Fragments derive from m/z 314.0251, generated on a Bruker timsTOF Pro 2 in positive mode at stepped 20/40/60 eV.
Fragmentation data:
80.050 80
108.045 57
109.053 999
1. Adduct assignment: [M+H]+
2. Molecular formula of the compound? C13H12ClNO4S
3. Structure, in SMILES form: O(C)c1ccc(Cl)cc1S(=O)(=O)Nc1ccccc1O
